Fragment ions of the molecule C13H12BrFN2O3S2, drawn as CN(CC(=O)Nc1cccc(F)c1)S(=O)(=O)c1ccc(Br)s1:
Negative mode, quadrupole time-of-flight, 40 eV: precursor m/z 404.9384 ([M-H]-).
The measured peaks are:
78.9183 (12), 80.9797 (37), 110.0394 (2), 148.0071 (73), 152.0185 (3), 160.9060 (100), 173.9686 (38), 219.0349 (4), 224.8687 (4), 253.8931 (8), 261.0490 (3)
CCS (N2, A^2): 174.9
